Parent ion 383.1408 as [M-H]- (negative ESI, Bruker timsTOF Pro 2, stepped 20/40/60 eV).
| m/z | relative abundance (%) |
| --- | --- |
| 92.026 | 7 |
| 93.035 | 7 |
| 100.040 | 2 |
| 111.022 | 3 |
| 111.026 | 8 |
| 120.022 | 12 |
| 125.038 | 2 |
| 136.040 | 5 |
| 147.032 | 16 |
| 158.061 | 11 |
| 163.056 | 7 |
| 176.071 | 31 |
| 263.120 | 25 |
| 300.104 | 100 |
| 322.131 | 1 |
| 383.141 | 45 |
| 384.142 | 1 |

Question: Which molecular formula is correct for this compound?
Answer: C21H21FN2O4
Question: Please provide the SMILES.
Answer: O=C(CN1C(=O)CCOc2ccccc21)NC1CCCOc2ccc(F)cc21
Question: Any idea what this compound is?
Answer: N-(7-fluoro-2,3,4,5-tetrahydro-1-benzoxepin-5-yl)-2-(4-oxo-2,3,4,5-tetrahydro-1,5-benzoxazepin-5-yl)acetamide
